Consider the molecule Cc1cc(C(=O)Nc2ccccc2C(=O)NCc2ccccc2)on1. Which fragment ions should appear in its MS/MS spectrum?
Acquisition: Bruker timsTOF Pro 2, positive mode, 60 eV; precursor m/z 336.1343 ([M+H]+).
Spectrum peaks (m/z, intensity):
- Large (> 30 %): 77.0393, 82.0294, 90.0350, 91.0550, 132.0444
- Medium (5–30 %): 89.0365, 92.0520, 93.0328, 104.0500, 105.0332, 121.0472, 144.0469, 146.0249, 148.0400, 170.0258
- Small (≤ 5 %): 89.0393, 92.0274, 114.0322, 117.0528, 121.0298
Collision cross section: 257.4
